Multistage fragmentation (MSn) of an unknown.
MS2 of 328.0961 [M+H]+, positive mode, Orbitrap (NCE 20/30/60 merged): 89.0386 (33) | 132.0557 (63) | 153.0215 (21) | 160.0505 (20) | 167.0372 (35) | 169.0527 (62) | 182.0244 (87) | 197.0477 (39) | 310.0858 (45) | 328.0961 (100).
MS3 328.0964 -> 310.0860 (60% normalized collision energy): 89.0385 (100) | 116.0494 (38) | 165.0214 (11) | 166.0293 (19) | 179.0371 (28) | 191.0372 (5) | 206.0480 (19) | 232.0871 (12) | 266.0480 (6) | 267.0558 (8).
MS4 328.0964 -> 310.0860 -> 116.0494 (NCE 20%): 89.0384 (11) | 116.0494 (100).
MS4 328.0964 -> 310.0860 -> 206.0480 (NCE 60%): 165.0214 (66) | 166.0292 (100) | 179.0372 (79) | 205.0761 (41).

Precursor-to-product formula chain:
C16H15ClN5O+ -(H2O)-> C16H13ClN5+ -(C8H7ClN4)-> C8H6N+
{"formula": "C16H14ClN5O", "smiles": "c1(N(C)C)c(Cl)cccc1NC(=O)c1nnc2ccccc2n1"}
